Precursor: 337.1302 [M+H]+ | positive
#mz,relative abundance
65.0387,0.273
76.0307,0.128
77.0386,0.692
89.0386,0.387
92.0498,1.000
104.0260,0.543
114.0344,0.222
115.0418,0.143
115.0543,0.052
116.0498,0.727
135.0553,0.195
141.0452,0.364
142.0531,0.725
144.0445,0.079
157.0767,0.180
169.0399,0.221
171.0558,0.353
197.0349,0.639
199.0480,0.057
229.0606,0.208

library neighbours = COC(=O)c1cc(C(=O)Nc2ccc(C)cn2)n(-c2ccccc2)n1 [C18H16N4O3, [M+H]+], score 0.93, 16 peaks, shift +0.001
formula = C18H16N4O3
fragments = 229.0606 C12H9N2O3+; 197.0349 C11H5N2O2+; 171.0558 C10H7N2O+; 169.0399 C10H5N2O+; 142.0531 C9H6N2+; 141.0452 C9H5N2+; 92.0498 C6H6N+; 77.0386 C6H5+
smiles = O(C)C(=O)c1cc(C(=O)Nc2cccc(C)n2)n(-c2ccccc2)n1
instrument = Bruker timsTOF Pro 2
collision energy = 60 eV
ccs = 183.3
